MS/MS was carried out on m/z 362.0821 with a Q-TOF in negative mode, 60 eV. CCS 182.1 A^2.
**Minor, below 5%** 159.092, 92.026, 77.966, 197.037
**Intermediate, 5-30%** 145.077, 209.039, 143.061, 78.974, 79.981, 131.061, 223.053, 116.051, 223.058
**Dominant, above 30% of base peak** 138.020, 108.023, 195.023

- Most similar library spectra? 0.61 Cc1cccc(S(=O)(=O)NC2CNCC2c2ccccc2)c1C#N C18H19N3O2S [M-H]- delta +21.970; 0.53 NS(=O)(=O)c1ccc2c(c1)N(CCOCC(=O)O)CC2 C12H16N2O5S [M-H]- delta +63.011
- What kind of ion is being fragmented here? [M-H]-
- Possible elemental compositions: C16H17N3O5S (+1.3 ppm), C17H18NO6P (+6.1 ppm), C10H17ClF3N5O4 (-7.5 ppm), C11H15F2N7O3S (-8.6 ppm); 110 CHNOPSFCl formulas within 10 ppm
- Give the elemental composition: C16H17N3O5S
- Major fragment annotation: 195.023 C8H7N2O2S-, 145.077 C9H9N2-, 138.020 C6H4NO3-
- How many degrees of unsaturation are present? 10
- Structure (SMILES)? c1(OCCN2CCc3cc(S(N)(=O)=O)ccc32)ccccc1[N+](=O)[O-]
- What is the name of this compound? 1-[2-(2-nitrophenoxy)ethyl]-2,3-dihydro-1H-indole-5-sulfonamide
